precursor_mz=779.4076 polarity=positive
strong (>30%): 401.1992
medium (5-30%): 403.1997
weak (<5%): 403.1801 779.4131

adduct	[2M+Na]+
neutral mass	378.2089
formula	C19H30N4O2S
instrument	Bruker timsTOF Pro 2
collision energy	20 eV
ccs	272.8
